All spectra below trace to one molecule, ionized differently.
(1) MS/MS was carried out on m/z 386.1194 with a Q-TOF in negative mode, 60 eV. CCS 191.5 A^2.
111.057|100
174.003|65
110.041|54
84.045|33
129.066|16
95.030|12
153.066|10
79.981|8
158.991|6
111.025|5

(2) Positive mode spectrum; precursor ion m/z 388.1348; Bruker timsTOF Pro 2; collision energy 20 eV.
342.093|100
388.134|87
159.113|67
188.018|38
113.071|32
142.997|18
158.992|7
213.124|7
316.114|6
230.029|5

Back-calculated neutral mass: 387.1267 from 386.1194 as [M-H]-, 387.1275 from 388.1348 as [M+H]+.
formula	C16H22FN3O5S
fragments	from the [M+H]+ precursor, 342.093 C14H17FN3O4S+, 188.018 C7H7FNO2S+, 159.113 C7H15N2O2+, 142.997 C6H4FOS+, 113.071 C5H9N2O+
smiles	C(C)OC(=O)N1CCN(C(=O)CCNS(=O)(=O)c2ccc(F)cc2)CC1
